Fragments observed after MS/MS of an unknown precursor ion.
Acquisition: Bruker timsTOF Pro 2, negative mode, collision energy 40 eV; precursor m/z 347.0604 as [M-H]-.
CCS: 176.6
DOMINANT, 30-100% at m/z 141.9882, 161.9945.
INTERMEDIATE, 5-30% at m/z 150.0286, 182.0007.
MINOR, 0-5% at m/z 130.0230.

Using [M-H]-, the arithmetic 347.0604 + 1.0073 gives 348.0677 Da for M.
Of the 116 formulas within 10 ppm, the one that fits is C13H12F4N4OS (+2.5 ppm, RDBE 8).
Can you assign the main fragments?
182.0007 C4H3F3N3S-, loss of C9H8FNO
161.9945 C4H2F2N3S-, loss of C9H9F2NO
150.0286 C4H3F3N3-, loss of C9H8FNOS
141.9882 C4HFN3S-, loss of C9H10F3NO
These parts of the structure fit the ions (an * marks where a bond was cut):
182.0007 *Sc1nncn1CC(F)(F)F
150.0286 *c1nncn1CC(F)(F)F
These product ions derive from O=C(CCSc1nncn1CC(F)(F)F)Nc1cccc(F)c1, molecular formula C13H12F4N4OS.
